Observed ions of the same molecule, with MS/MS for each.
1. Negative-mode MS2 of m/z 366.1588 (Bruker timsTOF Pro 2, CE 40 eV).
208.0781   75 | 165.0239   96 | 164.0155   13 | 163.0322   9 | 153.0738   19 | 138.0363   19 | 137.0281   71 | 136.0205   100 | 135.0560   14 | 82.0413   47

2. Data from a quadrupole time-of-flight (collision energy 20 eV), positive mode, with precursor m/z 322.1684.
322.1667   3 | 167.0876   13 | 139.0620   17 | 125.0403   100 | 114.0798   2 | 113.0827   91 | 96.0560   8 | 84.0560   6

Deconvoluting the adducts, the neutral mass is 321.1606 from 366.1588 as [M+HCOO]-; 321.1611 from 322.1684 as [M+H]+.
Formula: C15H20FN5O2
Fragments: from the [M+H]+ precursor, 167.0876 C10H12FO+; 139.0620 C5H7N4O+; 125.0403 C7H6FO+; 113.0827 C4H9N4+; 96.0560 C4H6N3+
Smiles: CC(C)Oc1ccc(CNC(=O)NCc2ncnn2C)cc1F
